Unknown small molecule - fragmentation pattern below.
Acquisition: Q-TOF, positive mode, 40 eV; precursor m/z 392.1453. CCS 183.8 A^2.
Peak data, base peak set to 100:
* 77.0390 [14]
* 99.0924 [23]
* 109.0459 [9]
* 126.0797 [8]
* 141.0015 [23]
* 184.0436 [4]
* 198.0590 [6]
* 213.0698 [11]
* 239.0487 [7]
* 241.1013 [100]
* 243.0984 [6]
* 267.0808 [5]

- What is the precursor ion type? [M+H]+
- Mass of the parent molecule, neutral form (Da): 391.1366
- Proposed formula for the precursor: C19H23FN3O3S+
- Annotate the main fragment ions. 239.0487 C10H11N2O3S+; 126.0797 C6H10N2O+; 109.0459 C7H6F+; 99.0924 C5H11N2+; 77.0390 C6H5+
- Neutral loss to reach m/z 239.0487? C9H12FN
- Can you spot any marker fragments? 109.0459 = fluorobenzyl; 77.0390 = phenyl
- what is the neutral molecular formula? C19H22FN3O3S
- Structure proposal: O=C(NCc1ccccc1F)N1CCCN(S(=O)(=O)c2ccccc2)CC1
- Annotated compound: 4-(benzenesulfonyl)-N-[(2-fluorophenyl)methyl]-1,4-diazepane-1-carboxamide
